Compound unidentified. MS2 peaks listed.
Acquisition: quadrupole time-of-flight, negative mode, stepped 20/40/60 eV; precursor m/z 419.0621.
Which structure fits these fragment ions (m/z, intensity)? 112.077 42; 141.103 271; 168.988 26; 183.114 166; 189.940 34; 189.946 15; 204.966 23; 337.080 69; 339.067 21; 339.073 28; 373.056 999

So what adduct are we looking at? [M+HCOO]-. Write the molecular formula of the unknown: C16H20Cl2N2O2S. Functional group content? amide; thioether; benzene ring; piperidine; aryl chloride. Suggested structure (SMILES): CC(=O)N1CCC(NC(=O)CSCc2ccc(Cl)cc2Cl)CC1.
